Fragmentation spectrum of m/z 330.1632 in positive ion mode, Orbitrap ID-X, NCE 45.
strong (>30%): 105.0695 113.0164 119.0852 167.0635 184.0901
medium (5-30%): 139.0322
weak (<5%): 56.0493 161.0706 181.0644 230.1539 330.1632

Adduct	[M+H]+
Neutral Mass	329.1562
Formula	C18H23N3OS
Fragments	184.0901 C8H14N3S+; 167.0635 C8H11N2S+; 139.0322 C6H7N2S+; 119.0852 C9H11+; 113.0164 C4H5N2S+; 105.0695 C8H9+
Rdbe	9
Smiles	Cc1ccccc1CCC(=O)NC1CCN(c2nccs2)CC1
